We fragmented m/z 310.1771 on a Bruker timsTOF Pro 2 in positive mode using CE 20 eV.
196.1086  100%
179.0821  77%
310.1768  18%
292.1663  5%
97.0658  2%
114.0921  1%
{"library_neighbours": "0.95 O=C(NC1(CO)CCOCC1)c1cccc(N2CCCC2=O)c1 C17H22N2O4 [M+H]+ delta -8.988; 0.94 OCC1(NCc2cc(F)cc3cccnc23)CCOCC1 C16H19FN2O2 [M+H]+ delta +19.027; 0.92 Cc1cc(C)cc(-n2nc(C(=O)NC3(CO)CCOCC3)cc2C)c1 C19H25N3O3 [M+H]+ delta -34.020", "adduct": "[M+H]+", "neutral_mass": "309.1689", "formula": "C15H23N3O4", "precursor_ion": "C15H24N3O4+", "groups": "amide; alcohol; pyrazole", "smiles": "C(O)C1(NC(=O)c2n[nH]c3c2CC(C)OC3C)CCOCC1"}
